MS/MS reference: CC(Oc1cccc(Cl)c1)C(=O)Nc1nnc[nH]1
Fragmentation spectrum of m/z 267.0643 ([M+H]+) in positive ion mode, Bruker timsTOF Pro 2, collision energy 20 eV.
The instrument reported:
     ProductMz  abundance (%)            Ion
       84.0431              6
       85.0506             30        C2H5N4+
       97.0504              5        C3H5N4+
      111.0665            100        C4H7N4+
      121.0508             21        C5H5N4+
      139.0614             50       C5H7N4O+
      140.0692             36
      155.0258             57       C8H8ClO+
      249.0534             23   C11H10ClN4O+
      267.0645             31  C11H12ClN4O2+
